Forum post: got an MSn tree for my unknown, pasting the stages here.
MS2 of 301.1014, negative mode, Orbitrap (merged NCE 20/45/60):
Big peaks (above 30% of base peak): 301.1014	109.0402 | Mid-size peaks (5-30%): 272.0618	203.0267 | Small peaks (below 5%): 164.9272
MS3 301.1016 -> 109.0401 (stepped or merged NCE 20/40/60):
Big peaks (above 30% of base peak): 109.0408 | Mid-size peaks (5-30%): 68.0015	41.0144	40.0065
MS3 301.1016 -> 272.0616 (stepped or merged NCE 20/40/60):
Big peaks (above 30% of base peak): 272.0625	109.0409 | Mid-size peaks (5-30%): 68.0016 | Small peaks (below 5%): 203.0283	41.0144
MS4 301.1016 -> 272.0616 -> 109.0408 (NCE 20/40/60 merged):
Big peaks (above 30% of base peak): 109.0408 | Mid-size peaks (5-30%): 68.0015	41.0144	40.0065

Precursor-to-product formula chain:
C16H17N2O2S- -(C2H5)-> C14H12N2O2S-
Question: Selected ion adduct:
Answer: [M-H]-
Question: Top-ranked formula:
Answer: C16H18N2O2S
Question: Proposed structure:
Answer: CCOc1ccc(-c2nc(NC(=O)C3CC3)sc2C)cc1
